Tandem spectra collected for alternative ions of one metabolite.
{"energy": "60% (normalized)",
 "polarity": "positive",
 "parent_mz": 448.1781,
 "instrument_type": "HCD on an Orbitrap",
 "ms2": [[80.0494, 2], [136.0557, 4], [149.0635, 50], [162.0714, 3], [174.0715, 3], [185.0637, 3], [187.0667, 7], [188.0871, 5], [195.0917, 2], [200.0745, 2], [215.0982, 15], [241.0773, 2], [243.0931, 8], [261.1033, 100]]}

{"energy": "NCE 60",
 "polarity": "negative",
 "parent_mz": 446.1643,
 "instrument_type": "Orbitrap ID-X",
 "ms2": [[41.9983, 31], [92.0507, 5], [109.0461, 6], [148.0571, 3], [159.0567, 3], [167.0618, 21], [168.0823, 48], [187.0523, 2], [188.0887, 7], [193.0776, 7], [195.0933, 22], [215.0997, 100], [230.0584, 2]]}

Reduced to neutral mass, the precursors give 447.1708 from 448.1781 as [M+H]+; 447.1716 from 446.1643 as [M-H]-.
{"formula": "C24H22FN5O3", "fragments": "from the [M-H]- precursor, 215.0997 C13H12FN2-, 195.0933 C13H11N2-, 193.0776 C13H9N2-, 167.0618 C11H7N2-, 41.9983 CNO-", "smiles": "Cc1ccc(-n2nc(C(=O)Nc3cccc(C4(C)NC(=O)NC4=O)c3)c3c2CCC3)c(F)c1"}
